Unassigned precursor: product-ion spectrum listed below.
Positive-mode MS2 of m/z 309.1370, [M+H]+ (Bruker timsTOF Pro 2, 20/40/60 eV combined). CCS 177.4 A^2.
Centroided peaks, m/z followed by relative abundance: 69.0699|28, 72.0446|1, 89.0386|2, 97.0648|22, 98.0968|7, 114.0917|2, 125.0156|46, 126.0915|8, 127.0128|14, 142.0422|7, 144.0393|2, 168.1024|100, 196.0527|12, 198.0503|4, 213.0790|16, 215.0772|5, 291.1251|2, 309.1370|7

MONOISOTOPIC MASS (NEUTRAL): 308.1292. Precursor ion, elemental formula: C16H22ClN2O2+. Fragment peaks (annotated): 213.0790 C10H14ClN2O+; 168.1024 C9H14NO2+; 125.0156 C7H6Cl+; 97.0648 C6H9O+; 69.0699 C5H9+. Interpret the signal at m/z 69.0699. C5H9+. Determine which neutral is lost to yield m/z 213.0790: C6H8O. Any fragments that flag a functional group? 125.0156 = chlorobenzyl. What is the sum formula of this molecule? C16H21ClN2O2. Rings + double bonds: 7. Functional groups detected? amide, benzene ring, aryl chloride. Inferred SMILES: O=C(CCNC(=O)C1CCCC1)NCc1ccccc1Cl.
